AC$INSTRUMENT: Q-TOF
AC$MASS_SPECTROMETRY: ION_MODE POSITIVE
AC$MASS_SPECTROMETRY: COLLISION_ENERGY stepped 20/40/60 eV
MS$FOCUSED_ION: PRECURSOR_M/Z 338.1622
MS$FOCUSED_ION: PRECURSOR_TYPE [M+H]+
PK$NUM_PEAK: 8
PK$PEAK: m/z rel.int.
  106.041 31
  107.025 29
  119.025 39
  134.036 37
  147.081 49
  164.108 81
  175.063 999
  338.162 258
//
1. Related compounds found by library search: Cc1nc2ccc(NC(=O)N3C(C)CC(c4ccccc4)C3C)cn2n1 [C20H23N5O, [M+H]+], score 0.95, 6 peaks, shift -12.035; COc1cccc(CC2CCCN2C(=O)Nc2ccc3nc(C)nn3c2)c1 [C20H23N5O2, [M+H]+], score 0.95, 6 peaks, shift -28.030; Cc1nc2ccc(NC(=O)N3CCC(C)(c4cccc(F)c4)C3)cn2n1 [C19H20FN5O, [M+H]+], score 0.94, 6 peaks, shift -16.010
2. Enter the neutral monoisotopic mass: 337.1539
3. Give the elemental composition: C18H19N5O2
4. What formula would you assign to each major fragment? 175.063 C8H7N4O+, 164.108 C10H14NO+, 147.081 C10H11O+
5. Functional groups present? phenol, urea, benzene ring, pyridine, pyrrolidine
6. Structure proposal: Cc1nc2ccc(NC(=O)N3CCCC3c3ccc(O)cc3)cn2n1
